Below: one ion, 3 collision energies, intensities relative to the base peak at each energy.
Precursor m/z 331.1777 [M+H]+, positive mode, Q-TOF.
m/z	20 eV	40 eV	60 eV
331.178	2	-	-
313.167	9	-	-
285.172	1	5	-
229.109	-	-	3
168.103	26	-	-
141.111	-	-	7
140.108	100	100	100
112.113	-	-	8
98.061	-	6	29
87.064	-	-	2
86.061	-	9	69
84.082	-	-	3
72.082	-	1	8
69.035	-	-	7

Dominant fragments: 168.103 C9H14NO2+; 140.108 C8H14NO+; 98.061 C5H8NO+; 86.061 C4H8NO+. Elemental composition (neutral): C17H22N4O3. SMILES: Cc1ccc(-c2cc(NC(=O)C(C(C)C)N3CCCC3=O)[nH]n2)o1.
